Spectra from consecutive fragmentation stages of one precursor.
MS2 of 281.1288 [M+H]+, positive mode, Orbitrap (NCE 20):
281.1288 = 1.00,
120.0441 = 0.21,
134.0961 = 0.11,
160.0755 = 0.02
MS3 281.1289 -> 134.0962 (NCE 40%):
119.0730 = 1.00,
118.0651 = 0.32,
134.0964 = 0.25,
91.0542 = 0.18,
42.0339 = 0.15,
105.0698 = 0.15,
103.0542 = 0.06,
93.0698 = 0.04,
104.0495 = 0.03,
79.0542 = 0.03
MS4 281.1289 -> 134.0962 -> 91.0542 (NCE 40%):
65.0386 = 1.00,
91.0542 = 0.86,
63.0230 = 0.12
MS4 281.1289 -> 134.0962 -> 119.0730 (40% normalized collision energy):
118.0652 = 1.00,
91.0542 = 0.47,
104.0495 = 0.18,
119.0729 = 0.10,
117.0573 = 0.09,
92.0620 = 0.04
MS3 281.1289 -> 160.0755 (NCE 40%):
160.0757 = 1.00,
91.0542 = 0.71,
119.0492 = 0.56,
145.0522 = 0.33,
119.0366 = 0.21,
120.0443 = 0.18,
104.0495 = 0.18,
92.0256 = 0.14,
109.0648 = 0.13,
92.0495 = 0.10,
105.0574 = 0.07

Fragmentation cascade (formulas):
C17H17N2O2+ -(C8H5NO2)-> C9H12N+ -(C2H5N)-> C7H7+
C17H17N2O2+ -(C8H5NO2)-> C9H12N+ -(CH3)-> C8H9N+
C17H17N2O2+ -(C7H7NO)-> C10H10NO+
What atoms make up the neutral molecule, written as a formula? C17H16N2O2. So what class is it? Organoheterocyclic compounds > Benzodiazepines > 1,4-benzodiazepines. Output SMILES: CN1C(=O)c2ccccc2NC(=O)C1Cc1ccccc1. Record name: cyclopeptine.
